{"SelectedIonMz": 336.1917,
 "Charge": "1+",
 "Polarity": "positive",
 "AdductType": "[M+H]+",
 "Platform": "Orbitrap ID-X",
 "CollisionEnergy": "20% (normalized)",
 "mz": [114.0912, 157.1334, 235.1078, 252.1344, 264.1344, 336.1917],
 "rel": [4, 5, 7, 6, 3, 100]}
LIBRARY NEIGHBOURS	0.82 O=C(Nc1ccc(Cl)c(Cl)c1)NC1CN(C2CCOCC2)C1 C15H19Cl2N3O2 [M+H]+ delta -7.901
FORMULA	C17H25N3O4
FRAGMENTS	264.1344 C13H18N3O3+; 252.1344 C12H18N3O3+; 235.1078 C12H15N2O3+; 157.1334 C8H17N2O+; 114.0912 C6H12NO+
SMILES	COc1cc(NC(=O)NC2CN(C3CCOCC3)C2)cc(OC)c1
NAME	1-(3,5-Dimethoxyphenyl)-3-[1-(oxan-4-yl)azetidin-3-yl]urea
